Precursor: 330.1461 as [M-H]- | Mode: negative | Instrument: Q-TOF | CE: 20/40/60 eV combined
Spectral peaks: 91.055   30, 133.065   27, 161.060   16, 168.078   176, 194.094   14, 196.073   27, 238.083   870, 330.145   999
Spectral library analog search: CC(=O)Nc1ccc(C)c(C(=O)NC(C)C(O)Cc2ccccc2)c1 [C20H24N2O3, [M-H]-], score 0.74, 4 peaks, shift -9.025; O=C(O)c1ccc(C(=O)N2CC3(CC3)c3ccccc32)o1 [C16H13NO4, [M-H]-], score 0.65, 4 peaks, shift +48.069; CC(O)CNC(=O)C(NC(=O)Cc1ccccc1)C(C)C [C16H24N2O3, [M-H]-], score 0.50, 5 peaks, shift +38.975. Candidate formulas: C17H21N3O4 (+0.5 ppm), C14H22FN3O5 (-2.9 ppm), C16H26ClNO4 (-5.0 ppm), C10H26N3O7P (+7.7 ppm); 44 CHNOPSFCl formulas within 10 ppm. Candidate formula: C17H21N3O4. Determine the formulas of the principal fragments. 238.083 C10H12N3O4-, 168.078 C7H10N3O2-, 91.055 C7H7-. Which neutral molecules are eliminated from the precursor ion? C7H8 (toluene) to 238.083. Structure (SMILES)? CC(O)(Cc1ccccc1)C(=O)N1CCC(c2n[nH]c(=O)o2)CC1.
